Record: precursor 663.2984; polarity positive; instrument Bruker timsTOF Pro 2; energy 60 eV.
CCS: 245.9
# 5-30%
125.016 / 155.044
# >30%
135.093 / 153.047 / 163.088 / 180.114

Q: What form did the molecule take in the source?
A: [2M+H]+
Q: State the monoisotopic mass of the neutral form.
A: 331.1451
Q: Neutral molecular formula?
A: C18H22ClN3O
Q: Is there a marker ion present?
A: 125.016 = chlorobenzyl
Q: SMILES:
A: CC(C)(NC(=O)Cc1n[nH]c2c1CCCC2)c1cccc(Cl)c1
